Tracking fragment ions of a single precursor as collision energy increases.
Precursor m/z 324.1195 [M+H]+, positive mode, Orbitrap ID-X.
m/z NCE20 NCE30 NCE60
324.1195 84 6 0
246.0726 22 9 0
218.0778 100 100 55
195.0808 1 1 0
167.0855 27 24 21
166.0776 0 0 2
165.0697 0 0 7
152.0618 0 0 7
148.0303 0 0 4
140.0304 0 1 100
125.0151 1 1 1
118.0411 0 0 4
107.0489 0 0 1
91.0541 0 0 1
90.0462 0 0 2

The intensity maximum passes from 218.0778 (C13H10F2N+) at low energy to 140.0304 (C7H4F2N+) at high energy.
Q: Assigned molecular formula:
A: C20H15F2NO
Q: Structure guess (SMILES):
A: O=C(Nc1c(F)cccc1F)C(c1ccccc1)c1ccccc1
